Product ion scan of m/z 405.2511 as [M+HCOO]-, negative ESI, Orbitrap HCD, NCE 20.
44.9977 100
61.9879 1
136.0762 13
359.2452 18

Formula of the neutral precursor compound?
C20H32N4O2
Any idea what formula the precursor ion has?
C21H33N4O4-
Formula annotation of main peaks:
359.2452 C20H31N4O2-; 136.0762 C8H10NO-
Key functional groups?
methoxy; tertiary amine; urea; benzene ring; piperidine
Can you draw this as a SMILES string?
COCc1cccc(NC(=O)NC2CCN(C3CCN(C)CC3)CC2)c1
